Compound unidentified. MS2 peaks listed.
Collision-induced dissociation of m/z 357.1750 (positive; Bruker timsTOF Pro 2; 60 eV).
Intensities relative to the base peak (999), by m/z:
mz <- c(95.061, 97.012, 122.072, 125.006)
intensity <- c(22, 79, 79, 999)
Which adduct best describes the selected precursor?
[M+H]+
What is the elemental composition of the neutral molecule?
C19H24N4OS
Which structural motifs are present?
amide, aniline nitrogen, piperidine, pyrrolidine, thiophene
Canonical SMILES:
Cc1ccc(N2CCC3(CCN(C(=O)c4ccc(C)s4)CC3)C2)nn1
